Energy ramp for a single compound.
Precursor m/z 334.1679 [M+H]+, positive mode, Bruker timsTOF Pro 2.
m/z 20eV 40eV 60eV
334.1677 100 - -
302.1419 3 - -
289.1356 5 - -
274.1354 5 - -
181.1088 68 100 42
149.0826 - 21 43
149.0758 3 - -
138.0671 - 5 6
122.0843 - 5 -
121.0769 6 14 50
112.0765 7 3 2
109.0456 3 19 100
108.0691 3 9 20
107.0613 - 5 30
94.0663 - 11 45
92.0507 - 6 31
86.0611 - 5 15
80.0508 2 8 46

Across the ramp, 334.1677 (C16H21FN5O2+) is the base peak at the low end and 109.0456 (C7H6F+) at the high end.
fragments: 181.1088 C8H13N4O+, 149.0826 C7H9N4+, 109.0456 C7H6F+, 86.0611 C4H8NO+
formula: C16H20FN5O2
smiles: COC1CN(CC(=O)NCc2ccccc2F)CC1c1c[nH]nn1
name: N-[(2-fluorophenyl)methyl]-2-[(3S,4S)-3-methoxy-4-(1H-1,2,3-triazol-4-yl)pyrrolidin-1-yl]acetamide
